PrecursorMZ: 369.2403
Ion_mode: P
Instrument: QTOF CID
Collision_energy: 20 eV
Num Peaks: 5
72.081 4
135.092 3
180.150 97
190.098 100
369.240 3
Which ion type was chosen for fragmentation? [M+H]+
Candidate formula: C20H28N6O
Which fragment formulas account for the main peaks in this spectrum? 190.098 C10H12N3O+, 180.150 C10H18N3+, 72.081 C4H10N+
Enter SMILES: CN(C)CCN(Cc1cccnc1)C(=O)Nc1cccnc1N1CCCC1
What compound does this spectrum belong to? 3-[2-(dimethylamino)ethyl]-3-[(pyridin-3-yl)methyl]-1-[2-(pyrrolidin-1-yl)pyridin-3-yl]urea
